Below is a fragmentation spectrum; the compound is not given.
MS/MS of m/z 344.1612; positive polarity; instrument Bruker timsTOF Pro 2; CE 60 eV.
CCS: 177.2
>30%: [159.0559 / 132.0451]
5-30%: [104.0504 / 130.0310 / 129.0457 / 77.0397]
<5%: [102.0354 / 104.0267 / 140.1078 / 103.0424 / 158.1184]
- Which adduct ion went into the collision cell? [M+H]+
- Top-ranked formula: C18H21N3O4
- Propose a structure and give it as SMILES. O=C(O)CCC1CCCCN1C(=O)Cn1ncc2ccccc2c1=O
